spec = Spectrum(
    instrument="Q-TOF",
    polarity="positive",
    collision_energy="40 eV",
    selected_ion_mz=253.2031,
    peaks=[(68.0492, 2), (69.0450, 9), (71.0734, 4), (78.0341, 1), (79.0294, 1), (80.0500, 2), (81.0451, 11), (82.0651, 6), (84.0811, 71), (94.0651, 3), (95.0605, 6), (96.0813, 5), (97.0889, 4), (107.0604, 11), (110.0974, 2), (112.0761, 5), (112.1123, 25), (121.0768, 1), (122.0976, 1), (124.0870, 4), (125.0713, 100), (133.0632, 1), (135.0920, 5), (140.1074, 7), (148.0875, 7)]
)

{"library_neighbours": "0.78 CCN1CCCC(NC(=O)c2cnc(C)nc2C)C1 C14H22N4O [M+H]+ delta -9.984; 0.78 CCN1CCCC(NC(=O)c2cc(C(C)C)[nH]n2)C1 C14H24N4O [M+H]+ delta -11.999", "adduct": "[M+H]+", "formula": "C13H24N4O", "groups": "alcohol; secondary amine; tertiary amine; pyrazole", "smiles": "CN(C)CC1(NCC(O)Cn2cccn2)CCC1", "name": "1-({1-[(dimethylamino)methyl]cyclobutyl}amino)-3-(1H-pyrazol-1-yl)propan-2-ol"}
